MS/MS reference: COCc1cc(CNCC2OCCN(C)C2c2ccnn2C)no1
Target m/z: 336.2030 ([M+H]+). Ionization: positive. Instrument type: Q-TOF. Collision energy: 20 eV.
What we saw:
86.061  4.5 (C4H8NO+)
125.071  35.8 (C6H9N2O+)
155.082  13.3 (C7H11N2O2+)
182.129  100.0 (C9H16N3O+)
194.129  9.8 (C10H16N3O+)
336.203  13.8 (C16H26N5O3+)
CCS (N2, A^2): 176.7
